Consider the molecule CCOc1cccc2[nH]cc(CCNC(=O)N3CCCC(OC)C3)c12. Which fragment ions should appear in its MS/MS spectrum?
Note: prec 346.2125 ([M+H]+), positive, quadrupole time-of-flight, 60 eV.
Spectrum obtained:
84.0812 (100, C5H10N+), 115.0550 (44, C9H7+), 117.0575 (26, C8H7N+), 117.0704 (18), 130.0658 (46, C9H8N+), 131.0730 (37, C9H9N+), 132.0810 (36, C9H10N+), 142.0652 (18, C10H8N+), 143.0731 (17, C10H9N+), 144.0813 (25, C10H10N+), 159.0685 (95, C10H9NO+), 160.0763 (86, C10H10NO+)
